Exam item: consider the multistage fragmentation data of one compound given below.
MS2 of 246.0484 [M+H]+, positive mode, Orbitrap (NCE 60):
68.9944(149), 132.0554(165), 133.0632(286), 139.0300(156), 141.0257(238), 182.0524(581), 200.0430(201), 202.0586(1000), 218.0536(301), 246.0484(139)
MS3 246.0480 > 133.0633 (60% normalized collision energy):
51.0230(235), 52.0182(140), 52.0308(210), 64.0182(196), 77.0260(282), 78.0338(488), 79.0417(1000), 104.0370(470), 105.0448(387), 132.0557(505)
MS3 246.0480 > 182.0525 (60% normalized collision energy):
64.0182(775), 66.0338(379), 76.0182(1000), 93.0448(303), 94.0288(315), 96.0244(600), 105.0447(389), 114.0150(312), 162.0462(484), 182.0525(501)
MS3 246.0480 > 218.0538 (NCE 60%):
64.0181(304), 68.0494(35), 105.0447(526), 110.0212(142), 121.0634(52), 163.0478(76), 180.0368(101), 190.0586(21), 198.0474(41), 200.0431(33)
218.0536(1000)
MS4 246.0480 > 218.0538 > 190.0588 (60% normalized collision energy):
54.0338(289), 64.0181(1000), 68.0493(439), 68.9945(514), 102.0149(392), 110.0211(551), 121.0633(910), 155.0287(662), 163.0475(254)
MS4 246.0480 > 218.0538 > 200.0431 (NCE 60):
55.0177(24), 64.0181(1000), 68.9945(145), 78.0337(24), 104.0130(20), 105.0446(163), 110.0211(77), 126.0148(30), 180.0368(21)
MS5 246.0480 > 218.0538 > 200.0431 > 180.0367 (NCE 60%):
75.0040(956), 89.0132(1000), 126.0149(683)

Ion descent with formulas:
C9H7F3N3O2+ -(C2F3O2)-> C7H7N3+
C9H7F3N3O2+ -(CHFO2)-> C8H6F2N3+
C9H7F3N3O2+ -(CO)-> C8H7F3N3O+ -(CO)-> C7H7F3N3+
C9H7F3N3O2+ -(CO)-> C8H7F3N3O+ -(H2O)-> C8H5F3N3+ -(FH)-> C8H4F2N3+
Question: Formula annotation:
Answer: C9H6F3N3O2
Question: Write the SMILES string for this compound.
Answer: Cn1c(C(F)(F)F)nc2cncc(C(=O)O)c21
